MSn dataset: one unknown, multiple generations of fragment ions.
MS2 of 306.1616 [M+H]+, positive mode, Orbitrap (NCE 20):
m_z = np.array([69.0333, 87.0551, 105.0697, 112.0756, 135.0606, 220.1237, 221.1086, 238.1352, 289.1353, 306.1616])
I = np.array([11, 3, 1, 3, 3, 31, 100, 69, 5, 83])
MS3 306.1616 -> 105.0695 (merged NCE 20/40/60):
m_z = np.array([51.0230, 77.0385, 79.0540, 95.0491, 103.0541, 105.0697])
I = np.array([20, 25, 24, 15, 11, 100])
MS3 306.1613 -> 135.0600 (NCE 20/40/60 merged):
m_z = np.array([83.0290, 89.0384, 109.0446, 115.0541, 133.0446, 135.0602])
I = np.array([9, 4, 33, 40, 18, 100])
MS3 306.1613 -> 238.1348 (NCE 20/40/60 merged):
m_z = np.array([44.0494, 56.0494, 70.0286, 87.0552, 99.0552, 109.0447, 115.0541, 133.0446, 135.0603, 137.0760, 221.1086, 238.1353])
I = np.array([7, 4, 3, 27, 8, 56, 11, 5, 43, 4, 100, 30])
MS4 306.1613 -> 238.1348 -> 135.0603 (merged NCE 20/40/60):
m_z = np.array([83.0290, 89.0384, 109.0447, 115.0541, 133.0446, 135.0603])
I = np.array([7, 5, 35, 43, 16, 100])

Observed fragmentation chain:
C16H21FN3O2+ -(C8H12FN3O2)-> C8H9+
C16H21FN3O2+ -(C7H13N3O2)-> C9H8F+
C16H21FN3O2+ -(C4H4O)-> C12H17FN3O+ -(C3H9N3O)-> C9H8F+
Formula	C16H20FN3O2
Smiles	O=C(NCC(Cc1cccc(F)c1)N1CCNC1=O)C1CC1
